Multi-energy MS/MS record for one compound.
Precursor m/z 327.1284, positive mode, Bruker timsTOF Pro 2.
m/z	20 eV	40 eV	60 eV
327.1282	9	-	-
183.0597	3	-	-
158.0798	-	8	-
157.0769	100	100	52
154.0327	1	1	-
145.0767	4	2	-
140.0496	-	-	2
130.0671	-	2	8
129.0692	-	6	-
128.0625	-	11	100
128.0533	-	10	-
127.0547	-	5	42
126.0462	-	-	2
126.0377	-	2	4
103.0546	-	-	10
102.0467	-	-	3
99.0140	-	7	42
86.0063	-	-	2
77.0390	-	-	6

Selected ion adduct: [M+H]+
Peak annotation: 157.0769 C10H9N2+; 99.0140 C4H5NS+
Based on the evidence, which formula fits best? C17H18N4OS
Proposed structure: CCCc1ncc(C(=O)NCc2ccc(-c3ccn[nH]3)cc2)s1
